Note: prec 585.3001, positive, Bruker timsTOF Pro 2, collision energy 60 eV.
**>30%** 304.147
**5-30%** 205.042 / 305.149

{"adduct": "[2M+Na]+", "neutral_mass": "281.1562", "formula": "C14H23N3OS", "fragments": "205.042 C8H10N2NaOS+", "smiles": "CCc1cnc(CCNC(=O)N2CCCCCC2)s1"}
